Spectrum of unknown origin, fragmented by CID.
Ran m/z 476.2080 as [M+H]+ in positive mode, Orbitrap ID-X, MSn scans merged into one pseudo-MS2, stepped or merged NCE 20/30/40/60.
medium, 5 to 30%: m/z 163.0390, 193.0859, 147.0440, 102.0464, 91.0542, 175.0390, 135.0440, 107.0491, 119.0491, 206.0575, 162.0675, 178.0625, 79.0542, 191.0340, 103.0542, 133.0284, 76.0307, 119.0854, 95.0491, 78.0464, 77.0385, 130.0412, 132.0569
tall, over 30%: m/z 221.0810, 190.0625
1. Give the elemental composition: C28H29NO6
2. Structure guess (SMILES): O=C(C=Cc1cc(OC)c(OC)c(OC)c1)Nc1ccc(C=Cc2cc(OC)cc(OC)c2)cc1
3. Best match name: STAT3-IN-1
